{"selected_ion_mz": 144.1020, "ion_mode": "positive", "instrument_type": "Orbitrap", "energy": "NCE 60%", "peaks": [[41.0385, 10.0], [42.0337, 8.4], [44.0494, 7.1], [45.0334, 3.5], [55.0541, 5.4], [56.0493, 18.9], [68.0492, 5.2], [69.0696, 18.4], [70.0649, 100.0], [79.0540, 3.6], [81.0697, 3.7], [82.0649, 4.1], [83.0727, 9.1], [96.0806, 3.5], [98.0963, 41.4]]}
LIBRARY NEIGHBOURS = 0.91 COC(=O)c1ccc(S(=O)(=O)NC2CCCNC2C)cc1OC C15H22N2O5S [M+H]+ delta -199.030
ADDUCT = [M+H]+
NEUTRAL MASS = 143.0946
FORMULA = C7H13NO2
FRAGMENTS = 98.0963 C6H12N+, 70.0649 C4H8N+, 69.0696 C5H9+, 56.0493 C3H6N+, 41.0385 C3H5+
NEUTRAL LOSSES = CH2O2 (formic acid (or H2O + CO)) to 98.0963
SMILES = CC1(C(=O)O)CCCNC1
